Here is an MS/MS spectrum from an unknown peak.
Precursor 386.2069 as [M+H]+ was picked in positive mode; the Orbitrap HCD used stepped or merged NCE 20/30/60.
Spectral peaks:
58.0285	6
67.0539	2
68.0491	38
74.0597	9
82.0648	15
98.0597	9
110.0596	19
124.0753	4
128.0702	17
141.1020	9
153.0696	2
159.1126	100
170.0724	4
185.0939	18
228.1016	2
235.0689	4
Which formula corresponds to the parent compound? C21H27N3O4. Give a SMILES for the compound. CNC(=O)CC1CN(C(=O)NCCc2ccc(OC)c3ccccc23)CC1O.
